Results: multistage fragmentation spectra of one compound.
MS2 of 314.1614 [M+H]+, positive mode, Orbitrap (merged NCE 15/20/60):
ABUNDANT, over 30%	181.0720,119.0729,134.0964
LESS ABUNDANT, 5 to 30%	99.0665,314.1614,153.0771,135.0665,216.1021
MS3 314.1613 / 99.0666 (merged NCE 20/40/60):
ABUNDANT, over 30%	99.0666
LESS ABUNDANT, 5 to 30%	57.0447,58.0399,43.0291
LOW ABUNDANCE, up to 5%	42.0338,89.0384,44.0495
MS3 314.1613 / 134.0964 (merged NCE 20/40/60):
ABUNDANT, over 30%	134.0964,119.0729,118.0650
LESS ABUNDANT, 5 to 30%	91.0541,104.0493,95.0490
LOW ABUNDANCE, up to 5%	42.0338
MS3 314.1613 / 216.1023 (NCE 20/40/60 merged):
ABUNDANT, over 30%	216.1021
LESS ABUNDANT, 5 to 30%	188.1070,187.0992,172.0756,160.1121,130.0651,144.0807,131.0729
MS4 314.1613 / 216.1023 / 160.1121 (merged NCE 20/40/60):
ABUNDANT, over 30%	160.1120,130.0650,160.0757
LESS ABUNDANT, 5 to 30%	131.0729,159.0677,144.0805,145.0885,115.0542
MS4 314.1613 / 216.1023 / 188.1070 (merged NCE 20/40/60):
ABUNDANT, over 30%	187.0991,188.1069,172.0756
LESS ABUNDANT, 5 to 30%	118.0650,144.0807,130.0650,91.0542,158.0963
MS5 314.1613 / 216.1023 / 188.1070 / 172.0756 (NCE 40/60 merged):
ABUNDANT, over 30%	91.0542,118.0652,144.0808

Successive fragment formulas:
C16H20N5O2+, minus C13H13NO2 gives C3H7N4+
C16H20N5O2+, minus C7H8N4O2 gives C9H12N+
C16H20N5O2+, minus C3H6N4 gives C13H14NO2+, minus C2O2 gives C11H14N+
C16H20N5O2+, minus C3H6N4 gives C13H14NO2+, minus CO gives C12H14NO+, minus CH4 gives C11H10NO+
formula: C16H19N5O2
smiles: CCc1ccccc1N1CC(C(=O)Nc2n[nH]c(C)n2)CC1=O
